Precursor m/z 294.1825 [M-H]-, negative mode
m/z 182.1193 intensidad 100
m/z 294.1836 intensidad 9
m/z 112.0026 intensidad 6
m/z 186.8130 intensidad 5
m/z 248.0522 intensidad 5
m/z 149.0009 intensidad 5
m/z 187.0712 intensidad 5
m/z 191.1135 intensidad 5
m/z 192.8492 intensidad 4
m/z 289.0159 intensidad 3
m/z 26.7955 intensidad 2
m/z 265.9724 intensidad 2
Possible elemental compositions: C15H25N3O3 (+0.6 ppm), C12H26FN3O4 (-3.2 ppm), C9H26N7O2P (+4.1 ppm), C15H28ClF2N (+6.6 ppm), C11H21N9O (+9.7 ppm); 14 CHNOPSFCl formulas within 10 ppm. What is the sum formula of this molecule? C15H25N3O3. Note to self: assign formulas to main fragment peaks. 182.1193 C10H16NO2-. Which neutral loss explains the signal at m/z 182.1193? C5H8N2O. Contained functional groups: alcohol; urea. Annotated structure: Cc1noc(C)c1NC(=O)NC(C)(CO)C1CCCCC1. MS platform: Bruker timsTOF Pro 2. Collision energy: 20/40/60 eV combined. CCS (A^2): 183.0.
